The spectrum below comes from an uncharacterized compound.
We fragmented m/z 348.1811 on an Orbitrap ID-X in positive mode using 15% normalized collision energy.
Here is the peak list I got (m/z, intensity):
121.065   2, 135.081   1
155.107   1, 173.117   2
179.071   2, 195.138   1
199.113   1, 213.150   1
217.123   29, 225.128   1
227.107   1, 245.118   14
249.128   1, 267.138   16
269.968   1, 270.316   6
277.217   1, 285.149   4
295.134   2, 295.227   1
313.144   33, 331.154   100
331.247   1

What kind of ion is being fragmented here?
[M+NH4]+
What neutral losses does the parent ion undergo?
H3N (ammonia from the adduct) to 331.154
Neutral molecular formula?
C19H22O5
Functional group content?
lactone, ketone, alcohol, furan
Molecular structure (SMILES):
CC1=CC(=O)CC2C1(O)CCC(C)C21CC(c2ccoc2)OC1=O
Molecule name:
5'-(furan-3-yl)-4a-hydroxy-4,7-dimethylspiro[5,6,7,8a-tetrahydro-1H-naphthalene-8,3'-oxolane]-2,2'-dione
Which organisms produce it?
Croton schiedeanus
